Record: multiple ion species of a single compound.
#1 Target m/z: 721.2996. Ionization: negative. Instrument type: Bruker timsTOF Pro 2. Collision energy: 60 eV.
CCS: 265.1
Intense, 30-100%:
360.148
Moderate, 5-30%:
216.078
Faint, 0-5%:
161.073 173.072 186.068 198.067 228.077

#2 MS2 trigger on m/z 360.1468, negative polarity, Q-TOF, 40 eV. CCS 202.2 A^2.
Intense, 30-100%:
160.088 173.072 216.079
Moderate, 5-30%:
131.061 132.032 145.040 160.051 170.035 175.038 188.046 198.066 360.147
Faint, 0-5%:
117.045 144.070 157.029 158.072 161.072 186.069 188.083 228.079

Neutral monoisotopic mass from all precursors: 361.1534 from 721.2996 as [2M-H]-, 361.1541 from 360.1468 as [M-H]-.
1. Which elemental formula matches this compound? C20H19N5O2
2. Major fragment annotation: from the [M-H]- precursor, 216.079 C11H10N3O2-; 188.046 C9H6N3O2-; 173.072 C10H9N2O-; 160.088 C9H10N3-; 145.040 C8H5N2O-
3. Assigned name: 1-cyclopropyl-N-[(5-methyl-1H-1,3-benzodiazol-2-yl)methyl]-2-oxo-2,3-dihydro-1H-1,3-benzodiazole-5-carboxamide
4. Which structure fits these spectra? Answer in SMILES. Cc1ccc2[nH]c(CNC(=O)c3ccc4c(c3)[nH]c(=O)n4C3CC3)nc2c1
